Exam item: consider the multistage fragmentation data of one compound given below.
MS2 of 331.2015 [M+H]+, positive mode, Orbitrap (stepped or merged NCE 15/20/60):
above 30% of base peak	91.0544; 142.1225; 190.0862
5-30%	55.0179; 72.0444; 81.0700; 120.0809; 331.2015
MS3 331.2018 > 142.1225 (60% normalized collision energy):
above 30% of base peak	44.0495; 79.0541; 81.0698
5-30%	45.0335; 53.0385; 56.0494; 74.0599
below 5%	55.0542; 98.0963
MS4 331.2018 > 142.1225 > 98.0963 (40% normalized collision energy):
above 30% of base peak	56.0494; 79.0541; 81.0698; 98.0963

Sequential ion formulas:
C19H27N2O3+ -(C11H11NO2)-> C8H16NO+ -(C2H4O)-> C6H12N+
{"formula": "C19H26N2O3", "smiles": "O=C(Cc1ccccc1)NCCC(=O)N1CCOC2CCCCC21"}
